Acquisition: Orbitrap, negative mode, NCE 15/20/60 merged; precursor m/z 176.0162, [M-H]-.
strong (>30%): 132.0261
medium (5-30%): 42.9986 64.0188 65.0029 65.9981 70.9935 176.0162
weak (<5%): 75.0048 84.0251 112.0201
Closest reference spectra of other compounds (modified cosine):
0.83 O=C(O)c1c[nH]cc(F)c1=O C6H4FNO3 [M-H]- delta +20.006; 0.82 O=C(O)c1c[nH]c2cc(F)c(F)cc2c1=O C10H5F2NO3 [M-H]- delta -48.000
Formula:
C6H5F2NO3
Annotated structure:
Cc1noc(C(F)F)c1C(=O)O
